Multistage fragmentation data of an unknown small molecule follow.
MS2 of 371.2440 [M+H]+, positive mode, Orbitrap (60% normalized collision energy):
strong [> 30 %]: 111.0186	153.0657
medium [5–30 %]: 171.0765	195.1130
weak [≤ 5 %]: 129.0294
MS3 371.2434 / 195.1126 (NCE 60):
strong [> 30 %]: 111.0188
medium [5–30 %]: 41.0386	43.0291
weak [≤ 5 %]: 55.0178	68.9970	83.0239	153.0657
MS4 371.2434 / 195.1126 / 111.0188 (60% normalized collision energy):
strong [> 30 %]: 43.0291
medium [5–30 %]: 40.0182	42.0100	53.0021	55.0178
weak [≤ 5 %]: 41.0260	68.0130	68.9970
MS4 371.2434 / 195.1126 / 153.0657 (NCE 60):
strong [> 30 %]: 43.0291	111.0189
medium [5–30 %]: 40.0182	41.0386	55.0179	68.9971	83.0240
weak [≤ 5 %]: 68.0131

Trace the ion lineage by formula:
C21H31N4O2+, minus C11H16N2 gives C10H15N2O2+, minus C3H6 gives C7H9N2O2+
Question: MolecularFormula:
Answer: C21H30N4O2
Question: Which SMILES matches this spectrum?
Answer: CCCOc1nn(CCC)cc1C(=O)N1CCN(Cc2ccccc2)CC1
